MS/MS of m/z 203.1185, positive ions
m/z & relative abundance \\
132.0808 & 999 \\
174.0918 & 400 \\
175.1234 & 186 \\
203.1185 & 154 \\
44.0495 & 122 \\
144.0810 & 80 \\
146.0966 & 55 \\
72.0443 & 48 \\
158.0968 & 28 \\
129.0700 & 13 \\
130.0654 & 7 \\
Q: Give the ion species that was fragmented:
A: [M+H]+
Q: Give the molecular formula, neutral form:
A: C12H14N2O
Q: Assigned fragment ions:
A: 175.1234 C11H15N2+; 174.0918 C11H12NO+; 146.0966 C10H12N+; 144.0810 C10H10N+; 132.0808 C9H10N+; 72.0443 C3H6NO+; 44.0495 C2H6N+
Q: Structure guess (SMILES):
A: O=C1CNCC2c3ccccc3CCN12
Q: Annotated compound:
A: L-Praziquanamine
Q: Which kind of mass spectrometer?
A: Orbitrap ID-X
Q: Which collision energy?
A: NCE 30
